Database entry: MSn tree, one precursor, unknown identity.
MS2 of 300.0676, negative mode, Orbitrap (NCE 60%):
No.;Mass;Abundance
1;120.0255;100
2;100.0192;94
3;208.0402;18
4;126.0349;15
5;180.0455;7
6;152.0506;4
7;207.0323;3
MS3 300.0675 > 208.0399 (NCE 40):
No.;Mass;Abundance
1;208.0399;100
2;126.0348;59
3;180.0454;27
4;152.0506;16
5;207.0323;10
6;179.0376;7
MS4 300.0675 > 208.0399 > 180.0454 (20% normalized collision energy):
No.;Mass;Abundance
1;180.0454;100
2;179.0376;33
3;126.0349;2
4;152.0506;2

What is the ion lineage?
C16H11FNO4- -(C3H5FO2)-> C13H6NO2- -(CO)-> C12H6NO-
adduct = [M-H]-
formula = C16H12FNO4
smiles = CC(Oc1ccc(Oc2ccc(C#N)cc2F)cc1)C(=O)O
name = Cyhalofop
